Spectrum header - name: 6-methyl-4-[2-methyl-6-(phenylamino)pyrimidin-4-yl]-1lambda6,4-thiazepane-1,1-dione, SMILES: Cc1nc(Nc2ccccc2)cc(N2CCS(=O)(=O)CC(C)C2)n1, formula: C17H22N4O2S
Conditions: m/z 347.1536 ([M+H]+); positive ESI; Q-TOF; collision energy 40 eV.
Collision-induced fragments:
118.066=2
142.066=2
143.062=6 [C9H7N2+]
145.077=5 [C9H9N2+]
149.109=2
169.077=9 [C11H9N2+]
185.095=3
199.105=2
200.117=8
213.115=16 [C12H13N4+]
214.122=8
227.130=16 [C13H15N4+]
239.130=3 [C14H15N4+]
241.145=2 [C14H17N4+]
242.166=2
255.161=3 [C15H19N4+]
281.177=3 [C17H21N4+]
283.193=44 [C17H23N4+]
347.154=100 [C17H23N4O2S+]
CCS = 183.7
